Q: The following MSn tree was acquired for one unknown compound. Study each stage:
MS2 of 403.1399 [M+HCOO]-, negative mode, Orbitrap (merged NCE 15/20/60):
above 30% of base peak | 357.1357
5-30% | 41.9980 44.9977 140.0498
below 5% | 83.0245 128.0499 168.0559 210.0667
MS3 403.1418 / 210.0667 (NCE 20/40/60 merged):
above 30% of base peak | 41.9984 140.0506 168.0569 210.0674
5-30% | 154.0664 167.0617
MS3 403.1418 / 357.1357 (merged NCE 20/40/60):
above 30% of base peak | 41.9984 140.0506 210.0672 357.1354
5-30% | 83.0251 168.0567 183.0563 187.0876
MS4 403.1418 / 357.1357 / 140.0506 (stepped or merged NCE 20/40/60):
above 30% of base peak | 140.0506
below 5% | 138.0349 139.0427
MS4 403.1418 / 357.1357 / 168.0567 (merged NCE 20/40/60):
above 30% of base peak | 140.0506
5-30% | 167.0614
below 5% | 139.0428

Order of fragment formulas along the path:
C22H19N4O4-, minus C10H11NO3 gives C12H8N3O-
C22H19N4O4-, minus CH2O2 gives C21H17N4O2-, minus C11H11NO2 gives C10H6N3-
Formula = C21H18N4O2
Smiles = O=C(Cc1nnc(-c2ccc3ncccc3c2)o1)NCCc1ccccc1
